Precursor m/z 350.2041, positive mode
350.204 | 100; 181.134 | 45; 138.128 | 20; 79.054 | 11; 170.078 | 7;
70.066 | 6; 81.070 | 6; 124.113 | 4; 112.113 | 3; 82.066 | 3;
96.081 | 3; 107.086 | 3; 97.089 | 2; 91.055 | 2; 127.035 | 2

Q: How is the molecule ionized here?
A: [M+H]+
Q: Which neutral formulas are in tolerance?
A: C19H25F2N3O (+0.7 ppm), C14H23N9O2 (-1.9 ppm), C16H32ClN3OS (+3.9 ppm), C14H25F6N3 (+4.5 ppm); 28 CHNOPSFCl formulas within 10 ppm
Q: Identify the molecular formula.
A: C19H25F2N3O
Q: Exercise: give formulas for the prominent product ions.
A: 181.134 C10H17N2O+, 138.128 C9H16N+, 79.054 C6H7+
Q: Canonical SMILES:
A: CN1C2CCCC1CC(NC(=O)NC1CC1c1cccc(F)c1F)C2
Q: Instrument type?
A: Bruker timsTOF Pro 2
Q: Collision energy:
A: stepped 20/40/60 eV
Q: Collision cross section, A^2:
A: 185.2
